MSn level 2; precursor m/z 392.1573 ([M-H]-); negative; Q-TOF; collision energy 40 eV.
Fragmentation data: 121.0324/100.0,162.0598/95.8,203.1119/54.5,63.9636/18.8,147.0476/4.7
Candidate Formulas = C17H31NO5S2 (+0.5 ppm), C12H23F4N5O5 (+2.7 ppm), C20H27NO5S (+9.1 ppm); 100 CHNOPSFCl formulas within 10 ppm
Formula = C17H31NO5S2
Smiles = CC(C)C(C(=O)N1CCC(C)S(=O)(=O)CC1)S(=O)(=O)C1CCCCC1
